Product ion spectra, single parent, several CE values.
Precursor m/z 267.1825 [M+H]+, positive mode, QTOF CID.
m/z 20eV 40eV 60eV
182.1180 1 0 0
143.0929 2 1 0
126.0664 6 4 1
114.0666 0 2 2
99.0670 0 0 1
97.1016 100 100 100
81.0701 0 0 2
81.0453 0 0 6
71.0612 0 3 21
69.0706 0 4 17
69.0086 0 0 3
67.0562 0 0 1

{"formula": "C13H22N4O2", "name": "N-{[3-(dimethylamino)-1,2,4-oxadiazol-5-yl]methyl}-1-ethylcyclopentane-1-carboxamide", "smiles": "CCC1(C(=O)NCc2nc(N(C)C)no2)CCCC1"}
